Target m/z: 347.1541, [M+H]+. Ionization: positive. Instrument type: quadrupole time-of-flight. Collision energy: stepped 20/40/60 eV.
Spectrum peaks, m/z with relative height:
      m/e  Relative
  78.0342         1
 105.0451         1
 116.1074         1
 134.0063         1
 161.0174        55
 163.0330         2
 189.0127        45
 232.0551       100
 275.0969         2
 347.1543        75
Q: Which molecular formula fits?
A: C17H22N4O2S
Q: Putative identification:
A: N-[2-(3,3-dimethylmorpholin-4-yl)ethyl]-2-(pyridin-2-yl)-1,3-thiazole-5-carboxamide
Q: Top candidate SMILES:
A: CC1(C)COCCN1CCNC(=O)c1cnc(-c2ccccn2)s1
